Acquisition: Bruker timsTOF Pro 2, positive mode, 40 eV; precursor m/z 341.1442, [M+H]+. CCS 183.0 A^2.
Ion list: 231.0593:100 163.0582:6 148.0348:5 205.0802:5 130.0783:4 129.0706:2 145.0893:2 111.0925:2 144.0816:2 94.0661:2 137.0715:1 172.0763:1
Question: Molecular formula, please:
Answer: C18H20N4OS
Question: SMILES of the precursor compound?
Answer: Cc1ccc(-c2cnc(NC(=O)NCCn3cccc3)s2)c(C)c1
